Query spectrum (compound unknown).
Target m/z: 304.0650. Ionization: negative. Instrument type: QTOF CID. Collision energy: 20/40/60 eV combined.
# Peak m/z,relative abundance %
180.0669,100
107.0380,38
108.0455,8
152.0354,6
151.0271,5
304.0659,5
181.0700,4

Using [M-H]-, the arithmetic 304.0650 + 1.0073 gives 305.0723 Da for M.
Exam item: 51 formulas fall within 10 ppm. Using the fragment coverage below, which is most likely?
C15H15NO4S +0.3 ppm, 100%
C13H17F2NOS2 +1.0 ppm, 100%
C8H15N7O2S2 -1.9 ppm, 100%
C12H13F2NO6 +3.9 ppm, 100%
C10H10F3N5O3 -4.3 ppm, 100%
C15H15NO4S and C8H15N7O2S2 explain the fragments about equally well. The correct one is C15H15NO4S (+0.3 ppm, RDBE 9).
Main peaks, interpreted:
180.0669 C9H10NO3-, loss of C6H4OS
152.0354 C7H6NO3-, loss of C8H8OS
151.0271 C7H5NO3-, loss of C8H9OS
108.0455 C6H6NO-, loss of C9H8O3S
107.0380 C6H5NO-, loss of C9H9O3S
Which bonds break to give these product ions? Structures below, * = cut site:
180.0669 *Nc1ccc(C(=O)OCC)cc1O
152.0354 *Nc1ccc(C(=O)O*)cc1O
151.0271 *Nc1ccc(C(=O)O*)cc1O
108.0455 *Nc1ccc(*)cc1O
The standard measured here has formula C15H15NO4S and structure c1c(C(=O)OCC)ccc(NC(=O)Cc2ccsc2)c1O.
Other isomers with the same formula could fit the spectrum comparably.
